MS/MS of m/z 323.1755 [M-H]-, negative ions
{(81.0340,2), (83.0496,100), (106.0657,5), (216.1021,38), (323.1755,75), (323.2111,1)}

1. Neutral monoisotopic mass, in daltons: 324.1838
2. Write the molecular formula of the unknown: C20H24N2O2
3. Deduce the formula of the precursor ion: C20H23N2O2-
4. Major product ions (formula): 216.1021 C13H14NO2-, 106.0657 C7H8N-, 83.0496 C5H7O-
5. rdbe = 10
6. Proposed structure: O=C(CCCCC(=O)Nc1cccc(C)c1)Nc1cccc(C)c1
7. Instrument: Orbitrap ID-X
8. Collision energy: 20% (normalized)
